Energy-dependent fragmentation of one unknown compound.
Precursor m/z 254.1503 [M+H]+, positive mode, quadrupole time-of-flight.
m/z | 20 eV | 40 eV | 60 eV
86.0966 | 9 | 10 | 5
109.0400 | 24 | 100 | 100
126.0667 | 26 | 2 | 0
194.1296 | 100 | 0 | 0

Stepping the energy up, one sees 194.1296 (C10H16N3O+) lose its lead to 109.0400 (C5H5N2O+).
Assign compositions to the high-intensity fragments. 194.1296 C10H16N3O+; 126.0667 C5H8N3O+; 109.0400 C5H5N2O+; 86.0966 C5H12N+. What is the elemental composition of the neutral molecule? C12H19N3O3. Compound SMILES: COC(=O)C(NC(=O)c1cc(C)n[nH]1)C(C)(C)C. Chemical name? methyl 3,3-dimethyl-2-[(3-methyl-1H-pyrazol-5-yl)formamido]butanoate.
